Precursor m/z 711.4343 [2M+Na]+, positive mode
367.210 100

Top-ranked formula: C19H28N4O2
Ion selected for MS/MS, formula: C38H56N8NaO4+
Instrument: Bruker timsTOF Pro 2
Which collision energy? 20/40/60 eV combined
Collision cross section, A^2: 261.0
